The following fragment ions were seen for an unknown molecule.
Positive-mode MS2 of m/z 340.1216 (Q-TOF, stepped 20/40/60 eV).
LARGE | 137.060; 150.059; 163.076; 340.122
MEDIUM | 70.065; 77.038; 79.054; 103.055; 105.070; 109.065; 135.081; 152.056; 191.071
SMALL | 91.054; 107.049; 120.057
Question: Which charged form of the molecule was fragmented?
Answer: [M+H]+
Question: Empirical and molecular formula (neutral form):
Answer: C16H21NO5S
Question: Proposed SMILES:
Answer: COc1ccc2c(c1)OCC(C(=O)N1CCC(S(C)(=O)=O)C1)C2
